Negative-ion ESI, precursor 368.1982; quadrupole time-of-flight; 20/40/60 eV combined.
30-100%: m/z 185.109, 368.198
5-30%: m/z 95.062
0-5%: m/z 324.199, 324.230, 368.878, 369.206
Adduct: [M-H]-
Formula: C21H27N3O3
Fragments: 185.109 C12H13N2-; 95.062 C5H7N2-
Groups: carboxylic acid; amide; benzene ring; piperidine; pyrazole
Smiles: Cc1cc(C)n(Cc2ccc(C(=O)N3CCCCC3CCC(=O)O)cc2)n1
